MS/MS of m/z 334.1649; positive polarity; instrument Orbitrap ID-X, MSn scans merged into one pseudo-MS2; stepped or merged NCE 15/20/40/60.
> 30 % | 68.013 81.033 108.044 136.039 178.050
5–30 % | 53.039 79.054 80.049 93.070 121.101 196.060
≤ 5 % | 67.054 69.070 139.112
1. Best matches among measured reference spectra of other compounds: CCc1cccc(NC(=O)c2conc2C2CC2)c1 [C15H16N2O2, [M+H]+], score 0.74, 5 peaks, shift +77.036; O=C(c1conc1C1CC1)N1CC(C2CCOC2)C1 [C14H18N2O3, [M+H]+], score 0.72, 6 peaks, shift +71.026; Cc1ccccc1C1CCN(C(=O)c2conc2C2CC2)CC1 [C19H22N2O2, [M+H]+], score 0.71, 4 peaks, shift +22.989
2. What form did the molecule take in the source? [M+H]+
3. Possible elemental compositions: C18H23NO5 (0.0 ppm), C16H25F2NO2S (+0.7 ppm), C10H25ClFN5O4 (-0.9 ppm), C11H26ClF2N5S (+3.2 ppm), C19H24FNOS (+4.1 ppm); 19 CHNOPSFCl formulas within 5 ppm
4. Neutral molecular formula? C18H23NO5
5. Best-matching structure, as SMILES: CC(=O)Oc1ccc(NC(=O)CCC2CCCCC2)c(C(=O)O)c1
6. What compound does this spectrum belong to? 5-(acetyloxy)-2-[(3-cyclohexylpropanoyl)amino]benzoic acid
